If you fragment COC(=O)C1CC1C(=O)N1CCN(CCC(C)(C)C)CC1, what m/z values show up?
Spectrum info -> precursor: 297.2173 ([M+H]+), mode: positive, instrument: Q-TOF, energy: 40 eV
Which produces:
95.0135: 21 = C5H3O2+, 99.0447: 23 = C5H7O2+, 127.0394: 100 = C6H7O3+, 138.0553: 30 = C7H8NO2+, 167.1546: 33 = C10H19N2+, 169.1701: 23 = C10H21N2+, 171.1860: 95 = C10H23N2+, 265.1917: 38 = C15H25N2O2+
